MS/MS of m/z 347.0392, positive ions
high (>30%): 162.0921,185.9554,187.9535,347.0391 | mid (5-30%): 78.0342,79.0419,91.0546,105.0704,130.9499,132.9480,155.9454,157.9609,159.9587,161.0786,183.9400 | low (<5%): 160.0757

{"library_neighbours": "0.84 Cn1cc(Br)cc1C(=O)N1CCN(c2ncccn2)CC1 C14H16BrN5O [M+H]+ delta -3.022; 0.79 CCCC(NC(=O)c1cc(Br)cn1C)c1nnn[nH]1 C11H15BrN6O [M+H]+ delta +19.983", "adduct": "[M+H]+", "neutral_mass": "346.0317", "formula": "C16H15BrN2O2", "fragments": "185.9554 C6H5BrNO+; 162.0921 C10H12NO+; 157.9609 C5H5BrN+; 155.9454 C5H3BrN+; 91.0546 C7H7+", "smiles": "O=C(c1cncc(Br)c1)N1CCOC(c2ccccc2)C1", "instrument": "Bruker timsTOF Pro 2", "collision_energy": "stepped 20/40/60 eV", "ccs": "173.6"}
